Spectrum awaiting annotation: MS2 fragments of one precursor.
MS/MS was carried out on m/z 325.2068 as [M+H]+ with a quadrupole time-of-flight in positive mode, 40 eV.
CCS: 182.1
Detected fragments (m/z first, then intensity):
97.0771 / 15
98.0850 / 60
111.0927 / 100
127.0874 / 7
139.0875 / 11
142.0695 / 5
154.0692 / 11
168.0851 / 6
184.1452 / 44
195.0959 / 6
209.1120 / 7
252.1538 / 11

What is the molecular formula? C16H28N4OS
Report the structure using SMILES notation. C(=O)(CN1CCN(Cc2nc(C(C)(C)C)cs2)CC1)N(C)C
